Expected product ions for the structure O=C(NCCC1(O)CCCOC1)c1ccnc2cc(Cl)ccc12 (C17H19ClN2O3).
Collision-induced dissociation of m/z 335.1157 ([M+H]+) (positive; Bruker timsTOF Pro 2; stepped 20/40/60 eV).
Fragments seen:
162.011	166
163.019	538
164.119	383
190.006	224
207.033	86
207.125	634
219.032	238
335.116	999
CCS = 183.3
